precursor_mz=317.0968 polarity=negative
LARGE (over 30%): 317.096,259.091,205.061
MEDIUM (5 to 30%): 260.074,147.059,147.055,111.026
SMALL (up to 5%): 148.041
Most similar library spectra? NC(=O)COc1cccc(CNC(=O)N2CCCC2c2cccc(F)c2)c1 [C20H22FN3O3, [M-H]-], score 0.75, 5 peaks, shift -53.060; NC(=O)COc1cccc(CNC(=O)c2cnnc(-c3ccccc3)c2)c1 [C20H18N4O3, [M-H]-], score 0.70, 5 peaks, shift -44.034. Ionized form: [M-H]-. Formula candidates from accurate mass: C16H18N2O3S (+0.8 ppm), C12H17F2N4O2P (-5.2 ppm), C10H18ClF3N4O2 (-9.3 ppm); 65 CHNOPSFCl formulas within 10 ppm. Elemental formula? C16H18N2O3S. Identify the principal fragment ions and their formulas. 260.074 C14H14NO2S-; 259.091 C14H15N2OS-; 205.061 C10H9N2O3-; 148.041 C8H6NO2-; 111.026 C6H7S-. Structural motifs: amide; benzene ring; thiophene. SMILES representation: CC(C(=O)NCc1cccc(OCC(N)=O)c1)c1cccs1. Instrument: Bruker timsTOF Pro 2. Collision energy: 20 eV. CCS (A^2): 170.6.
